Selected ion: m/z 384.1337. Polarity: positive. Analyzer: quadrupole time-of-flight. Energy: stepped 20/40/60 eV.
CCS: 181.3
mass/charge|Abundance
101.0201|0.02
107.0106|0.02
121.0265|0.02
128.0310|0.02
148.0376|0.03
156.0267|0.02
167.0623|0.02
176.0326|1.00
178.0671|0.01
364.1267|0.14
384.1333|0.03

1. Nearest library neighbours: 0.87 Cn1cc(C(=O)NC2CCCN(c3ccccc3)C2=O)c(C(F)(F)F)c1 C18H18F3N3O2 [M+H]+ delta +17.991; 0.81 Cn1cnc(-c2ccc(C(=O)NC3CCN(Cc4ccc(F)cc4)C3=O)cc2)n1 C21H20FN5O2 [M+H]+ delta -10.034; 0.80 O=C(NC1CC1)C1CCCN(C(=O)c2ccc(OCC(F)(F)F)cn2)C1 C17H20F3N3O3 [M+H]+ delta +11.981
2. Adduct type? [M+H]+
3. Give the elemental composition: C18H17F4N3O2
4. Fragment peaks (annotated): 364.1267 C18H17F3N3O2+
5. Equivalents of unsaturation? 10
6. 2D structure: CN(C(=O)c1cn(C)cc1C(F)(F)F)C1CCN(c2ccccc2F)C1=O
7. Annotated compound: N-[1-(2-fluorophenyl)-2-oxopyrrolidin-3-yl]-N,1-dimethyl-4-(trifluoromethyl)-1H-pyrrole-3-carboxamide
